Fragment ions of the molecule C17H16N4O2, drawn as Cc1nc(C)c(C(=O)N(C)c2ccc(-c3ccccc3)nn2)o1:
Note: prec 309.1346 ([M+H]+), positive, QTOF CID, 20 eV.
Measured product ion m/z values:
{96.045:11;124.040:5;137.072:83;186.103:2;212.083:3;226.098:3;250.098:3;267.125:17;309.135:100}
